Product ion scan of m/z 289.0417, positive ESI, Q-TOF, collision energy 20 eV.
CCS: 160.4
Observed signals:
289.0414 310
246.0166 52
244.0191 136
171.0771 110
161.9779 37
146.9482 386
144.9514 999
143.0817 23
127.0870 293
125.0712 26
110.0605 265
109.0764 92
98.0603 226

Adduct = [M+H]+
Fragments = 244.0191 C10H11ClNO2S+; 144.9514 C5H2ClOS+; 127.0870 C6H11N2O+; 110.0605 C6H8NO+; 98.0603 C5H8NO+
Formula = C11H13ClN2O3S
Rdbe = 6
Groups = amide, alcohol, piperidine, thiophene, aryl chloride
Name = 1-(5-chlorothiophene-2-carbonyl)-4-hydroxypiperidine-4-carboxamide
Smiles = NC(=O)C1(O)CCN(C(=O)c2ccc(Cl)s2)CC1
